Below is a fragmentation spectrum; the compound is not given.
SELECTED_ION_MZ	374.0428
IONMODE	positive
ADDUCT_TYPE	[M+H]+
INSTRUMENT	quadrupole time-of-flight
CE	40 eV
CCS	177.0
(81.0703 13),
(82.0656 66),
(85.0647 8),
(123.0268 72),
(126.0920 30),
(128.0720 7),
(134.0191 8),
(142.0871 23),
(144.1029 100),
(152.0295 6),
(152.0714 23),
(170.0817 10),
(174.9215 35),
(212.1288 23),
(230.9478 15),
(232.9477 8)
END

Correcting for [M+H]+, the parent compound comes out at 374.0428 - 1.0073 = 373.0355 Da.
Elemental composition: C15H20BrNO3S, +2.1 ppm, RDBE 6.
Going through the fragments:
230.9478 C8H8BrOS+, loss of C7H13NO2
212.1288 C11H18NO3+, loss of C4H3BrS
174.9215 C5H4BrS+, loss of C10H17NO3
152.0714 C8H10NO2+, loss of C7H11BrOS
144.1029 C7H14NO2+, loss of C8H7BrOS
142.0871 C7H12NO2+, loss of C8H9BrOS
126.0920 C7H12NO+, loss of C8H9BrO2S
123.0268 C7H7S+, loss of C8H14BrNO3
82.0656 C5H8N+, loss of C10H13BrO3S
Structural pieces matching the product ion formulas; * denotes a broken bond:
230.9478 *C(=O)CCCc1ccc(Br)s1
212.1288 *CCCC(=O)N1CCC(CC(=O)O)CC1
174.9215 *Cc1ccc(Br)s1
152.0714 *C(=O)CC1CCN(C(*)=O)CC1
What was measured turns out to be O=C(O)CC1CCN(C(=O)CCCc2ccc(Br)s2)CC1, i.e. C15H20BrNO3S.
